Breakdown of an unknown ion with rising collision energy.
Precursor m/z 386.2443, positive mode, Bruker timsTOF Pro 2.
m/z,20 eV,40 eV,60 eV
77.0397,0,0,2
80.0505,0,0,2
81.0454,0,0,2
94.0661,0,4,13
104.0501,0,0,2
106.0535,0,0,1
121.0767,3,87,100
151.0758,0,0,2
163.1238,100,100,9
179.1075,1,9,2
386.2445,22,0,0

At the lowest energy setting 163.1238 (C10H15N2+) is the base peak; at the highest, 121.0767 (C7H9N2+) is.
1. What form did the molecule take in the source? [M+H]+
2. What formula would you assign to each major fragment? 163.1238 C10H15N2+; 121.0767 C7H9N2+; 94.0661 C6H8N+
3. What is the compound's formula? C22H31N3O3
4. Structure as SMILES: COc1ccc(C(C)(C)C(=O)NC2CCCc3cn(C(C)C)nc32)cc1OC
5. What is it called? 2-(3,4-dimethoxyphenyl)-2-methyl-N-[2-(propan-2-yl)-4,5,6,7-tetrahydro-2H-indazol-7-yl]propanamide
